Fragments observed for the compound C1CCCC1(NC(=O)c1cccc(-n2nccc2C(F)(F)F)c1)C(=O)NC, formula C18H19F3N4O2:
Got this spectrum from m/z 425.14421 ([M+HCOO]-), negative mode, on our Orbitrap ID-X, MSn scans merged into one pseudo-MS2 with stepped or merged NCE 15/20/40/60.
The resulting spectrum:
strong (>30%): 379.13833 [C18H18F3N4O2-] 135.01725 [C4H2F3N2-] 167.08233 [C8H11N2O2-]
medium (5-30%): 41.99833 [CNO-] 87.00513 138.04335 [C6H6N2O2-]
weak (<5%): 44.99771 211.04870 [C10H6F3N2-] 124.07661 [C7H10NO-] 82.06612 [C5H8N-]
